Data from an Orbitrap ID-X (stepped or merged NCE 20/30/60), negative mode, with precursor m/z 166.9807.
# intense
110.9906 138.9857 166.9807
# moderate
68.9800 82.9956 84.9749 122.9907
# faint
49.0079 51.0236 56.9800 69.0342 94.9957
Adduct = [M-H]-
Candidate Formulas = C5H6F2S2 (+0.5 ppm), C7H4O3S (-0.8 ppm)
Formula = C7H4O3S
Fragments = 138.9857 C6H3O2S-, 122.9907 C6H3OS-
Name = Tioxolone
Smiles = O=c1oc2cc(O)ccc2s1
